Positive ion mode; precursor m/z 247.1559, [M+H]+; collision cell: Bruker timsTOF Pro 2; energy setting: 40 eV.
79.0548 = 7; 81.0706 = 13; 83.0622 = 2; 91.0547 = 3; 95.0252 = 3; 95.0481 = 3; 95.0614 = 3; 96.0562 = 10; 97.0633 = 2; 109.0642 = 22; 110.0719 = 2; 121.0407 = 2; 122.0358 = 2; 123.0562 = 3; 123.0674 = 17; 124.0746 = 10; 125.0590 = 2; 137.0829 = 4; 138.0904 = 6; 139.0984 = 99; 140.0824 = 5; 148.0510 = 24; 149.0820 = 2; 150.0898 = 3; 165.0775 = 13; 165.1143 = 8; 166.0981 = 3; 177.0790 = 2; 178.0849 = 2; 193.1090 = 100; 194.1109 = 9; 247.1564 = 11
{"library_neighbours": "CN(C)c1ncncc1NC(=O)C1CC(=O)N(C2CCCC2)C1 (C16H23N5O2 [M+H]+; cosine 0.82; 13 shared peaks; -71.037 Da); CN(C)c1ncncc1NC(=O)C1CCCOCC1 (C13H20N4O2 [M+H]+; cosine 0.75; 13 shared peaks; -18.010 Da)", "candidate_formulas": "C13H18N4O (+2.3 ppm), C10H19FN4O2 (-2.4 ppm), C13H26S2 (+4.2 ppm); 7 CHNOPSFCl formulas within 10 ppm", "formula": "C13H18N4O", "fragments": "193.1090 C9H13N4O+; 165.0775 C7H9N4O+; 148.0510 C7H6N3O+; 139.0984 C6H11N4+; 124.0746 C7H10NO+; 123.0674 C5H7N4+; 109.0642 C7H9O+; 81.0706 C6H9+", "smiles": "C(=O)(Nc1cncnc1N(C)C)C1CC=CCC1"}
